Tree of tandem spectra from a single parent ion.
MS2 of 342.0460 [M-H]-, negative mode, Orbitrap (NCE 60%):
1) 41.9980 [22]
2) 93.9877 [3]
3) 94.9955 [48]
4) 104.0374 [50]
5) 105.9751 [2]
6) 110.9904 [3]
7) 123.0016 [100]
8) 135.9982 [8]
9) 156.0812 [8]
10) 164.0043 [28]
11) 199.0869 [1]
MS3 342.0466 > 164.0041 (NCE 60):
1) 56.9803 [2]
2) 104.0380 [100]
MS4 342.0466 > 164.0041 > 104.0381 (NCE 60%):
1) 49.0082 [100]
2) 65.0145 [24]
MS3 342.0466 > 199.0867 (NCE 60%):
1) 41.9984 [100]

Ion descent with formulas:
C17H13ClN3OS- -(C5H2ClNS)-> C12H11N2O-
{"formula": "C17H14ClN3OS", "smiles": "C(=NNC(=O)CNc1cccc2ccccc12)c1ccc(Cl)s1"}
